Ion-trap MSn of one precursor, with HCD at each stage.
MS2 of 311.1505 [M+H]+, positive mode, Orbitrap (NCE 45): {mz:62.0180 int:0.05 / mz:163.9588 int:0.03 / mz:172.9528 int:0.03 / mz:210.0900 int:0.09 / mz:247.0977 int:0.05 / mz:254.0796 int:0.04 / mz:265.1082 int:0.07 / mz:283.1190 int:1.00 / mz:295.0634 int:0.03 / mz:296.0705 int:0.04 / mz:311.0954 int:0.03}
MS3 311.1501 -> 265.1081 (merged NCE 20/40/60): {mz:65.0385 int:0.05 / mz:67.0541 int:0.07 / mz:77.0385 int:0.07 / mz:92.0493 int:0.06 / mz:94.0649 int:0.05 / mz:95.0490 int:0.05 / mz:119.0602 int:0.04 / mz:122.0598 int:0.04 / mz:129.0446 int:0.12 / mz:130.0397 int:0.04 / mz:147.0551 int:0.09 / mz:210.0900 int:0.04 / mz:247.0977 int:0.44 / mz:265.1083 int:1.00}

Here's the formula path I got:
C17H19N4O2+ -(C2H6O)-> C15H13N4O+
Formula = C17H18N4O2
Smiles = CCCc1c(C(=O)OCC)cnc2nc(-c3ccccc3)nn12
